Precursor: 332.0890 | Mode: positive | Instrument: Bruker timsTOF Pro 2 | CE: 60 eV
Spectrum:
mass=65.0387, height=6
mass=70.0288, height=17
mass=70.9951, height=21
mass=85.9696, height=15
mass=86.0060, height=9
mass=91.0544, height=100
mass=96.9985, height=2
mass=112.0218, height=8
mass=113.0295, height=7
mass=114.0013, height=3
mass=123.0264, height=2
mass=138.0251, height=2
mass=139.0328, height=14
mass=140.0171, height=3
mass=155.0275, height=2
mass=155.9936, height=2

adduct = [M+H]+
precursor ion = C16H18N3OS2+
fragments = 91.0544 C7H7+; 85.9696 C2NOS+; 70.9951 C3H3S+
formula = C16H17N3OS2
groups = thioether; benzene ring; thiazole
smiles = S(CCCc1ccccc1)c1nnc(-c2sc(C)nc2C)o1
